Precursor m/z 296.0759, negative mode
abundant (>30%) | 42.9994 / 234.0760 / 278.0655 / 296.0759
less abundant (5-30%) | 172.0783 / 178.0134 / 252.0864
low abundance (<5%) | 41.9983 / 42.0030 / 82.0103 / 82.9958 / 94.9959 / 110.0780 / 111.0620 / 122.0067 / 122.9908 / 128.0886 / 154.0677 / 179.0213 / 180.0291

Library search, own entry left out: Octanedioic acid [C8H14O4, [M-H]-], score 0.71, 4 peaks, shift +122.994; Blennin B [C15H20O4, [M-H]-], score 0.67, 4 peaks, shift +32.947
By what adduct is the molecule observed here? [M-H]-
Formula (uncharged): C12H16BNO5S
Major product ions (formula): 278.0655 C12H13BNO4S-; 234.0760 C11H13BNO2S-; 178.0134 C7H5BNO2S-; 172.0783 C6H11BNO4-; 42.9994 BO2-
Losses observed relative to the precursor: H2O (water) to 278.0655
Please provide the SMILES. O1B(O)C(NC(=O)Cc2cccs2)CCC1CC(=O)O
What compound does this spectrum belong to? Vaborbactam
Instrument: Orbitrap ID-X
Energy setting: stepped or merged NCE 20/30/60
